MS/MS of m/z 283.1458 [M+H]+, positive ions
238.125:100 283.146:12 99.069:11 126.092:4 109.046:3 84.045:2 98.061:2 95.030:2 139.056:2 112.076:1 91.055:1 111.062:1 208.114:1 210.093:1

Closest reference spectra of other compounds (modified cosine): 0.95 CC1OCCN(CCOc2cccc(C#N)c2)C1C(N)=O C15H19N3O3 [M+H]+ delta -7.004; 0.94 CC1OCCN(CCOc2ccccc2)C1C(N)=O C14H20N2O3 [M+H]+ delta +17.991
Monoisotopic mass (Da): 282.1380
Elemental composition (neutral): C14H19FN2O3
Annotate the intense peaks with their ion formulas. 238.125 C13H17FNO2+; 126.092 C7H12NO+; 99.069 C5H9NO+
Any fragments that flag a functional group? 109.046 = fluorobenzyl
What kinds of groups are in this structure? amide, tertiary amine, benzene ring, morpholine, aryl fluoride
What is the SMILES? CC1OCCN(CCOc2ccc(F)cc2)C1C(N)=O
Which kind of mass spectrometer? Bruker timsTOF Pro 2
CE: 20/40/60 eV combined
CCS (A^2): 164.6
